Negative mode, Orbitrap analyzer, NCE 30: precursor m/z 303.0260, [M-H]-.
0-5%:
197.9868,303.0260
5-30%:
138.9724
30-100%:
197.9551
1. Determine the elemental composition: C14H12N2O2S2
2. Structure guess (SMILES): Cc1ccc(CSc2nc3[nH]c(O)cc(=O)c3s2)cc1
